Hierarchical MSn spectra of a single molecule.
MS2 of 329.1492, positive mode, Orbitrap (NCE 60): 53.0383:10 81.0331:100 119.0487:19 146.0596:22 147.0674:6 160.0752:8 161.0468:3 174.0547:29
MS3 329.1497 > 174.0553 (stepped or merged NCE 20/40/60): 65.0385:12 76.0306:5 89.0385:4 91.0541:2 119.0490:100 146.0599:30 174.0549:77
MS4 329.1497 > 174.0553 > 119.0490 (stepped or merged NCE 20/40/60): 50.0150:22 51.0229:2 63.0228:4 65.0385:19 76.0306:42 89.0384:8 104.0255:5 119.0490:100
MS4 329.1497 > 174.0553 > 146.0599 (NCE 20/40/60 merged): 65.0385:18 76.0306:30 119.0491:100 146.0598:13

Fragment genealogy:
C18H21N2O4+ -(C8H13NO2)-> C10H8NO2+ -(C2HNO)-> C8H7O+
C18H21N2O4+ -(C8H13NO2)-> C10H8NO2+ -(CO)-> C9H8NO+
{"adduct": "[M+H]+", "formula": "C18H20N2O4", "smiles": "c1(CN(CCOC)C(=O)c2cc3ccc(OC)cc3[nH]2)ccoc1"}
